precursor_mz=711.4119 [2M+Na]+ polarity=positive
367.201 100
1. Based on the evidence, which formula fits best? C20H28N2O3
2. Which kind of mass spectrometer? Bruker timsTOF Pro 2
3. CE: 20/40/60 eV combined
4. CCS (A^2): 265.1
